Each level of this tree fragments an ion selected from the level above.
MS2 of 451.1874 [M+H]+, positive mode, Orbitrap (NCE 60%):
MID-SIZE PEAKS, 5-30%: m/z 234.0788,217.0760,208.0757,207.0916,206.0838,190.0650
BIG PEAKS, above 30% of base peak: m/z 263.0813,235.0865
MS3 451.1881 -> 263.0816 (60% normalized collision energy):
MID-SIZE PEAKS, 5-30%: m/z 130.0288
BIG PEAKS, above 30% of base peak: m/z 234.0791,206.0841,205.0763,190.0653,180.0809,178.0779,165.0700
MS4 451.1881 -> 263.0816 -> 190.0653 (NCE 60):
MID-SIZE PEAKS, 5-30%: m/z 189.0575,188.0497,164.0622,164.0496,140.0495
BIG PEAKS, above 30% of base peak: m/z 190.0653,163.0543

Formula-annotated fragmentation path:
C26H23N6O2+ -(C10H12N4)-> C16H11N2O2+
{"formula": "C26H22N6O2", "smiles": "N#Cc1cccnc1N1CCN(C(=O)c2cccc(Cc3n[nH]c(=O)c4ccccc34)c2)CC1"}
